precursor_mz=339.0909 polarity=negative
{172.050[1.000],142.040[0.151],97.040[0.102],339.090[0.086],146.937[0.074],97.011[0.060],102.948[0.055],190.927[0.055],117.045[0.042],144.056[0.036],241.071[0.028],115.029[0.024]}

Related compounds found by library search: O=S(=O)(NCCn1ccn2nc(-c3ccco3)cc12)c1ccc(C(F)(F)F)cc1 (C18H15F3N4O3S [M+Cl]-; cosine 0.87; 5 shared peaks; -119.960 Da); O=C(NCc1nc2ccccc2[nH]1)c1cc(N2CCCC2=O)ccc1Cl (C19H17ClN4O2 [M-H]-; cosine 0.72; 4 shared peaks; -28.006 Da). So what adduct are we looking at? [M-H]-. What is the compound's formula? C17H16N4O2S. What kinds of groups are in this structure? amide; furan; thiophene; imidazole; pyrazole. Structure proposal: c1sc(C(=O)NCCn2ccn3nc(-c4ccco4)cc23)cc1C. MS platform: Orbitrap ID-X. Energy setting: NCE 15/20/60 merged.
